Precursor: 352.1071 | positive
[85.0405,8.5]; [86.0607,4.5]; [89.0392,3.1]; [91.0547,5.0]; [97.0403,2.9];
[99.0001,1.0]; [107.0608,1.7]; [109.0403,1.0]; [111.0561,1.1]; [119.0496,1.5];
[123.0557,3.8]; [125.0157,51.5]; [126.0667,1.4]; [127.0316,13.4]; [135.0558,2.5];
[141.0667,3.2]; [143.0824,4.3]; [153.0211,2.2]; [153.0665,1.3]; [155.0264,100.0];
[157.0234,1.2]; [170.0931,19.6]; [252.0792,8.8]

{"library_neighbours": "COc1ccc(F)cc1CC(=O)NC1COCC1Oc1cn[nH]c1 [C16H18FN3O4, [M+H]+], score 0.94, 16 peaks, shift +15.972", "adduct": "[M+H]+", "neutral_mass": "351.0986", "candidate_formulas": "C12H11F2N9O2 (-1.6 ppm), C15H10FN9O (+1.7 ppm), C16H18ClN3O4 (+3.5 ppm), C10H16F2N7O3P (-6.3 ppm), C9H15ClFN9O3 (+7.9 ppm); 96 CHNOPSFCl formulas within 10 ppm", "formula": "C16H18ClN3O4", "name": "2-(2-chloro-6-methoxyphenyl)-N-[(3S,4S)-4-(1H-pyrazol-4-yloxy)oxolan-3-yl]acetamide", "smiles": "COc1cccc(Cl)c1CC(=O)NC1COCC1Oc1cn[nH]c1", "instrument": "Bruker timsTOF Pro 2", "collision_energy": "40 eV"}
